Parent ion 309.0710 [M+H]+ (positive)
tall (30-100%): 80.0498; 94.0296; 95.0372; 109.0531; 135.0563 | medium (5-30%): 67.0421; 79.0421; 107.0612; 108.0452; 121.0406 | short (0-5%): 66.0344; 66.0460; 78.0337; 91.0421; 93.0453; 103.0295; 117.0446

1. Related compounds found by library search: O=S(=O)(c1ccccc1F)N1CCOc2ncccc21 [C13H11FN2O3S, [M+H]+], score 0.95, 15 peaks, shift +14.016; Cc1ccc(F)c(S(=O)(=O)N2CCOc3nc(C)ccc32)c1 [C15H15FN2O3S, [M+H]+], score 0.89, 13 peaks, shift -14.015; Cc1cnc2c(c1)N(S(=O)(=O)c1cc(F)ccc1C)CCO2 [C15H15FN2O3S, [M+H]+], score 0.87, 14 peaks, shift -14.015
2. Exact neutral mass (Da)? 308.0631
3. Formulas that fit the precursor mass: C9H16F4N2OS2 (-1.0 ppm), C14H13FN2O3S (+2.1 ppm), C12H15F3N2S2 (+2.8 ppm); 75 CHNOPSFCl formulas within 10 ppm
4. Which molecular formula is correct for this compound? C14H13FN2O3S
5. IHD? 9
6. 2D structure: Cc1ccc(F)cc1S(=O)(=O)N1CCOc2ncccc21
7. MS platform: Bruker timsTOF Pro 2
8. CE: 60 eV
9. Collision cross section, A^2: 163.0
